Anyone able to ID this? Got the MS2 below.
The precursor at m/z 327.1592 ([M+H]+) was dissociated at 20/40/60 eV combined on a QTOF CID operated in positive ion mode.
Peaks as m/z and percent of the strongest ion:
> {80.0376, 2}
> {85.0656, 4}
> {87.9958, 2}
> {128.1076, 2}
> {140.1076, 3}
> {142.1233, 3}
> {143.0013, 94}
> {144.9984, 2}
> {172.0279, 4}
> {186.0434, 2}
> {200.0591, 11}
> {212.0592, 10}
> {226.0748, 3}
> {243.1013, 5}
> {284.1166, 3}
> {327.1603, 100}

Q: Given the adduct [M+H]+, what is the neutral mass? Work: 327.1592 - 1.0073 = 326.1519 Da.
formula_candidates=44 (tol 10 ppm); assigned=C15H23ClN4O2; error=+3.0 ppm; rdbe=6
Proposed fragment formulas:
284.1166 C13H19ClN3O2+, loss of C2H5N
243.1013 C10H16ClN4O+, loss of C5H8O
212.0592 C9H11ClN3O+, loss of C6H13NO
200.0591 C8H11ClN3O+, loss of C7H13NO
172.0279 C6H7ClN3O+, loss of C9H17NO
143.0013 C5H4ClN2O+, loss of C10H20N2O
85.0656 C5H9O+, loss of C10H15ClN4O
Possible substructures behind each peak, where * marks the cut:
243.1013 *N1CCCN(C(=O)c2c(Cl)cnn2C)CC1
143.0013 *C(=O)c1c(Cl)cnn1C
85.0656 *CC1CCCO1
In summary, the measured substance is C1CCC(CN2CCCN(C(=O)c3c(Cl)cnn3C)CC2)O1, of composition C15H23ClN4O2.
